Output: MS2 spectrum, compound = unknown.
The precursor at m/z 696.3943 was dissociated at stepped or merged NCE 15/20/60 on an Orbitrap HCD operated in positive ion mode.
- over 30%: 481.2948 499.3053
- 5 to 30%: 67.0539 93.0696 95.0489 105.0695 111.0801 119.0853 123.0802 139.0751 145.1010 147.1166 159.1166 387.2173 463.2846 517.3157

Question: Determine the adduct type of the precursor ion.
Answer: [M+NH4]+
Question: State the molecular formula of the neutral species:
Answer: C36H54O12
Question: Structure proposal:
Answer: CC(C)(O)C=CC(=O)C(C)(O)C1C(O)CC2(C)C3CC=C4C(CC(OC5OC(CO)C(O)C(O)C5O)C(=O)C4(C)C)C3(C)C(=O)CC12C
Question: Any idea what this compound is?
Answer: arvenin III
Question: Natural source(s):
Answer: Picrorhiza kurrooa, Bryonia cretica
